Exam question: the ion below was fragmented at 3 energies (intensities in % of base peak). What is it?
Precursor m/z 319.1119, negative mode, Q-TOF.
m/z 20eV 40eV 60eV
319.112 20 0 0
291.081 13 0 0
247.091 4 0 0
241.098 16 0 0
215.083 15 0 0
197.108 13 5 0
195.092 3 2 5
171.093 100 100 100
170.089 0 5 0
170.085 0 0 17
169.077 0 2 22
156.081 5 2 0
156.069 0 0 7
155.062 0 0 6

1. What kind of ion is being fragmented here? [M-H]-
2. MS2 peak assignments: 291.081 C14H15N2O3S-, 241.098 C14H13N2O2-, 215.083 C12H11N2O2-, 197.108 C13H13N2-, 171.093 C11H11N2-, 169.077 C11H9N2-
3. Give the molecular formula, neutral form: C16H20N2O3S
4. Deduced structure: CCS(=O)CCNc1c(C(=O)O)cnc2c(C)c(C)ccc12
